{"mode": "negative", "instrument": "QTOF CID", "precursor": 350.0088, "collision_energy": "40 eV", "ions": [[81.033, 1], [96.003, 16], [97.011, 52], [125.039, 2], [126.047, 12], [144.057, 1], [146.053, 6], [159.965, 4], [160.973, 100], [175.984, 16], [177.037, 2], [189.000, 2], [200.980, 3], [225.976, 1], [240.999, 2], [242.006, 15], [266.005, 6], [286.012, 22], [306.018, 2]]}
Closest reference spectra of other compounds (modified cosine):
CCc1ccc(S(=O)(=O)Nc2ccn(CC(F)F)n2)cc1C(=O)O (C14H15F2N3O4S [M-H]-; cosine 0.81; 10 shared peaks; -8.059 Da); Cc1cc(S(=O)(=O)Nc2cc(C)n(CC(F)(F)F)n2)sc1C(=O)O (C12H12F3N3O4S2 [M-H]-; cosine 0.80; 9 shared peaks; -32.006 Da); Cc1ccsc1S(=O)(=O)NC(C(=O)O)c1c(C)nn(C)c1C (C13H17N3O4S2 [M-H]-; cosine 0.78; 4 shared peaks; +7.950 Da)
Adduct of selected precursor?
[M-H]-
Formulas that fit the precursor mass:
C11H11F2N3O4S2 (+0.5 ppm), C12H12F2NO5PS (+5.4 ppm), C10H10ClF4NO6 (+8.0 ppm), C8H6F5N3O7 (+9.9 ppm); 123 CHNOPSFCl formulas within 10 ppm
Which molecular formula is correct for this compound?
C11H11F2N3O4S2
Fragmentation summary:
286.012 C10H9FN3O2S2-, 175.984 C5H6NO2S2-, 160.973 C5H5O2S2-
Report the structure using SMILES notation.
Cc1sc(C(=O)O)cc1S(=O)(=O)Nc1ccn(CC(F)F)n1
